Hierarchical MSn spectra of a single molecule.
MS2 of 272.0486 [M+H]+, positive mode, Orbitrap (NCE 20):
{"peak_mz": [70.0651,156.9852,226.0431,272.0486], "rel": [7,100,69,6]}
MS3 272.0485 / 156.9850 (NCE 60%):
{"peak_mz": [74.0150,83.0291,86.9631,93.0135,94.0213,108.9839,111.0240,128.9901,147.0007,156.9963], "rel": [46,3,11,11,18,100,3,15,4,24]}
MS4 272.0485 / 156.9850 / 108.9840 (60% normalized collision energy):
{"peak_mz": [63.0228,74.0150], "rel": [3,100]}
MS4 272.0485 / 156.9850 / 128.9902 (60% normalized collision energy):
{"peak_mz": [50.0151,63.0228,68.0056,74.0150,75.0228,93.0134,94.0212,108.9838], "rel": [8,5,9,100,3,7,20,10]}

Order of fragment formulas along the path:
C12H12ClFNO3+, minus C5H9NO2 gives C7H3ClFO+, minus CHFO gives C6H2Cl+
C12H12ClFNO3+, minus C5H9NO2 gives C7H3ClFO+, minus CO gives C6H3ClF+
Give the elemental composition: C12H11ClFNO3
Proposed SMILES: O=C(O)C1CCCN1C(=O)c1cccc(F)c1Cl
